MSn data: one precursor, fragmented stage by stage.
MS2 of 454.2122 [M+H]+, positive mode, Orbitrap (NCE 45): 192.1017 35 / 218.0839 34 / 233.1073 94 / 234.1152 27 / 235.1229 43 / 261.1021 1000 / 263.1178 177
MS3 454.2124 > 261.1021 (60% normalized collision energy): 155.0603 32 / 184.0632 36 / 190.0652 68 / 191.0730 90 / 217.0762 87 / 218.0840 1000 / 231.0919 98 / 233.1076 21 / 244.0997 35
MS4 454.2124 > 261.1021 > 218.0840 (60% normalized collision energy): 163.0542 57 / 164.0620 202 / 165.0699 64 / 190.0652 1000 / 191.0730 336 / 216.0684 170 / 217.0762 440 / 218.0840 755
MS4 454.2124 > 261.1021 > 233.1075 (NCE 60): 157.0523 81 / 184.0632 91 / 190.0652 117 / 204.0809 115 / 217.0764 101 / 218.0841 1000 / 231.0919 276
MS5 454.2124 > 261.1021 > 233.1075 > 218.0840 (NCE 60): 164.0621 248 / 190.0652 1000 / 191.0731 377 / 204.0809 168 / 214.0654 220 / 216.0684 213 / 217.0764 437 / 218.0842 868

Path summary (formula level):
C28H28N3O3+ -(C11H15NO2)-> C17H13N2O+ -(C2H3O)-> C15H10N2+
C28H28N3O3+ -(C11H15NO2)-> C17H13N2O+ -(CO)-> C16H13N2+ -(CH3)-> C15H10N2+
Based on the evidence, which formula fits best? C28H27N3O3
Based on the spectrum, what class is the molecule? Organoheterocyclic compounds > Pyrroles > Substituted pyrroles
Structure, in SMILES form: COc1cc2c(cc1OC)CN(C(=O)C=Cc1c(-c3ccccc3)n(C)c3ncccc13)CC2
Can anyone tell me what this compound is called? SIS3 free base
